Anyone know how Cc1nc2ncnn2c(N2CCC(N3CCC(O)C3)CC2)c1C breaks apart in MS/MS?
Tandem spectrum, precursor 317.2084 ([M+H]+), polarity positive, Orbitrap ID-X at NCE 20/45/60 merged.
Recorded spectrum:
67.054 7 C5H7+
109.051 10
122.071 3
140.082 5
164.093 5 C7H10N5+
176.093 87 C8H10N5+
202.109 2 C10H12N5+
230.140 32 C12H16N5+
317.209 100 C16H25N6O+
